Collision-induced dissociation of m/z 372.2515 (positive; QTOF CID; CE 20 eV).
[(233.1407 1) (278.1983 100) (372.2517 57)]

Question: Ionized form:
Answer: [M+H]+
Question: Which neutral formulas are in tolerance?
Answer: C19H29N7O (+2.3 ppm), C14H35FN5O3P (-5.2 ppm), C15H35ClFN5O2 (-5.7 ppm), C19H34FN3OS (+9.6 ppm); 26 CHNOPSFCl formulas within 10 ppm
Question: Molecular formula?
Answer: C19H29N7O
Question: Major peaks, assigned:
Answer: 278.1983 C14H24N5O+
Question: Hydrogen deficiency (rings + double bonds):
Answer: 9
Question: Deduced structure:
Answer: Cc1n[nH]cc1CN(C)C(=O)c1nc(C)c(C)c(N2CCC(N(C)C)C2)n1
